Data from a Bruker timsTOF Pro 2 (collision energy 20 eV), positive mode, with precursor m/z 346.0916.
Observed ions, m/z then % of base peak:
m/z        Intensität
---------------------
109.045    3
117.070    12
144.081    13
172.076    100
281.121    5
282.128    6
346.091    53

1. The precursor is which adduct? [M+H]+
2. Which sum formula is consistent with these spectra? C18H16FNO3S
3. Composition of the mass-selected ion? C18H17FNO3S+
4. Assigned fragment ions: 172.076 C11H10NO+, 144.081 C10H10N+
5. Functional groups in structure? sulfone, benzene ring, aryl fluoride
6. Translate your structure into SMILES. Cc1ccc(-c2nc(CS(=O)(=O)Cc3cccc(F)c3)co2)cc1
